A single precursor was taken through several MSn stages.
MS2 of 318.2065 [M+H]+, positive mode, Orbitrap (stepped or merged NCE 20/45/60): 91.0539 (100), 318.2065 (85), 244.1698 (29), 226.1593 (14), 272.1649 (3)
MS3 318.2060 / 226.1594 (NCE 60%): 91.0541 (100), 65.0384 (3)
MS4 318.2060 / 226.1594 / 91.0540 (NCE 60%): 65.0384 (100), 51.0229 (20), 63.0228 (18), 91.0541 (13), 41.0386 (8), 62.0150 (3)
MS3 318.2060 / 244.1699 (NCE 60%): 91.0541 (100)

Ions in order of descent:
C19H28NO3+, minus C3H8O3 gives C16H20N+, minus C9H13N gives C7H7+
C19H28NO3+, minus C3H6O2 gives C16H22NO+
- So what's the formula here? C19H27NO3
- Structure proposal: CCOC(=O)C12CCC(O)CC1CCN(Cc1ccccc1)C2
